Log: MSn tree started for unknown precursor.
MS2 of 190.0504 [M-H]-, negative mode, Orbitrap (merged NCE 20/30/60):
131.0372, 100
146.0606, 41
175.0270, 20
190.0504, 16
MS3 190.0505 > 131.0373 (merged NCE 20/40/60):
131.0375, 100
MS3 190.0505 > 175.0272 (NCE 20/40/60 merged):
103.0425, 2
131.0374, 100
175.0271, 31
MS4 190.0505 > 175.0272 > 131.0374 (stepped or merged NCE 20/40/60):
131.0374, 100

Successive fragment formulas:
C10H8NO3- -(C2H3O2)-> C8H5NO-
C10H8NO3- -(CH3)-> C9H5NO3- -(CO2)-> C8H5NO-
{"formula": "C10H9NO3", "class": "Organoheterocyclic compounds / Indoles and derivatives", "smiles": "COc1ccc2[nH]cc(C(=O)O)c2c1"}
